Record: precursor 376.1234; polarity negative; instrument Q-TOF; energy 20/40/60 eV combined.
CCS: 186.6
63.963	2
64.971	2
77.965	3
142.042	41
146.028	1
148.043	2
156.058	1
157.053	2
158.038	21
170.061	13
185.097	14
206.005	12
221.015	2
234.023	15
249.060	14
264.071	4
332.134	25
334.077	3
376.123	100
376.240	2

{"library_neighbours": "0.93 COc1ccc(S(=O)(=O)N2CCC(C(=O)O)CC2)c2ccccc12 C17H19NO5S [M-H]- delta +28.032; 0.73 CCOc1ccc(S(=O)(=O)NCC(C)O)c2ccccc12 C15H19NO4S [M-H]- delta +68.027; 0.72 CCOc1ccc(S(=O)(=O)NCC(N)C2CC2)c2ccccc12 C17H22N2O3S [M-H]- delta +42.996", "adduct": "[M-H]-", "formula": "C19H23NO5S", "fragments": "332.134 C18H22NO3S-, 249.060 C13H13O3S-, 234.023 C11H8NO3S-, 185.097 C13H13O-, 142.042 C10H6O-", "neutral_losses": "CO2 (carbon dioxide) to 332.134", "groups": "carboxylic acid, sulfonamide, benzene ring, piperidine", "smiles": "CCCOc1ccc(S(=O)(=O)N2CCC(C(=O)O)CC2)c2ccccc12"}
